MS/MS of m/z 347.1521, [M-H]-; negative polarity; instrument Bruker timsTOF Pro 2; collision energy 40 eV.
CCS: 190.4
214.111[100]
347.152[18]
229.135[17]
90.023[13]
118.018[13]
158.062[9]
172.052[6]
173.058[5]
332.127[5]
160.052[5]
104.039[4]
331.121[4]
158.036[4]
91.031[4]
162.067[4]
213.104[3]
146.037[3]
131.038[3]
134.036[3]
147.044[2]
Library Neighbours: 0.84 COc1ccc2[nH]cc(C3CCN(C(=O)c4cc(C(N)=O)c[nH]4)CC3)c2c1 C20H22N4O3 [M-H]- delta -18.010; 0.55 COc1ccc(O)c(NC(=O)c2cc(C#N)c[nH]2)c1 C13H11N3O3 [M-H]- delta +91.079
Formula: C20H20N4O2
Precursor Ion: C20H19N4O2-
Rdbe: 13
Smiles: COc1ccc2[nH]cc(C3CCN(C(=O)c4cc(C#N)c[nH]4)CC3)c2c1
